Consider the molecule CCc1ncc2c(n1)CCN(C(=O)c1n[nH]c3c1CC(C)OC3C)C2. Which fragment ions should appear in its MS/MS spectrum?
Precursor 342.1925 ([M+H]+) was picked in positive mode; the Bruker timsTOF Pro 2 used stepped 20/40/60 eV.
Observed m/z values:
#m/z, Int. (%), ion
120.082, 11, C8H10N+
135.056, 22, C7H7N2O+
135.093, 7, C8H11N2+
147.093, 18, C9H11N2+
164.119, 10, C9H14N3+
179.082, 28, C9H11N2O2+
270.125, 5, 
342.194, 100, C18H24N5O2+
